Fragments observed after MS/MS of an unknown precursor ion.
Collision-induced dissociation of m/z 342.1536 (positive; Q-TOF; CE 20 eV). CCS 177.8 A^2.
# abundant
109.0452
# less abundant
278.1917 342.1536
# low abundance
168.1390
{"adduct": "[M+H]+", "neutral_mass": "341.1461", "precursor_ion": "C17H25FNO3S+", "fragments": "168.1390 C10H18NO+; 109.0452 C7H6F+", "diagnostic_ions": "109.0452 = fluorobenzyl", "formula": "C17H24FNO3S", "rdbe": "6", "groups": "amide, sulfone, benzene ring, aryl fluoride", "smiles": "CC(C(=O)NCC1CCCCC1)S(=O)(=O)Cc1ccc(F)cc1"}
